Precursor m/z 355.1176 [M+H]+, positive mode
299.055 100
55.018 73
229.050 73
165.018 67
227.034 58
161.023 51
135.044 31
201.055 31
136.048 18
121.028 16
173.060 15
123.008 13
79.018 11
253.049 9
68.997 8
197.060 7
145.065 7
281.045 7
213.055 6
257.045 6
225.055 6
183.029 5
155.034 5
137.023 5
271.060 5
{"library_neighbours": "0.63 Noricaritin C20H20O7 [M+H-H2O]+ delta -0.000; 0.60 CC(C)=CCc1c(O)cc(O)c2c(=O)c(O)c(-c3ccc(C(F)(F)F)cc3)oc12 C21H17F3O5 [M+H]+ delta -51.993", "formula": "C20H18O6", "fragments": "299.055 C16H11O6+; 229.050 C13H9O4+; 227.034 C13H7O4+; 161.023 C9H5O3+; 135.044 C8H7O2+", "smiles": "c1(O)ccc(-c2coc3c(CC=C(C)C)c(O)cc(O)c3c2=O)c(O)c1", "name": "2,3-Dehydrokievitone", "reported_from": "Phaseolus vulgaris, Lupinus luteus, Phaseolus lunatus and 2 more", "instrument": "Orbitrap ID-X", "collision_energy": "NCE 60%"}
